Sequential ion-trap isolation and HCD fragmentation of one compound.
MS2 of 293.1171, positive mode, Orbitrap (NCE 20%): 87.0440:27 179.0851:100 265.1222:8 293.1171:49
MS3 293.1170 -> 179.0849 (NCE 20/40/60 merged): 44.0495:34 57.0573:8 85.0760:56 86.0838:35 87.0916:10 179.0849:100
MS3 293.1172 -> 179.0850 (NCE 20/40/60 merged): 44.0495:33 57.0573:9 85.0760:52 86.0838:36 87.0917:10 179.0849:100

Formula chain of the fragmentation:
C11H21N2O5S+ -(C5H6O3)-> C6H15N2O2S+
C11H21N2O5S+ -(C5H6O3)-> C6H15N2O2S+
{"adduct": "[M+H]+", "formula": "C11H20N2O5S", "smiles": "CCS(=O)(=O)N1CCN(C(=O)C2COCCO2)CC1"}
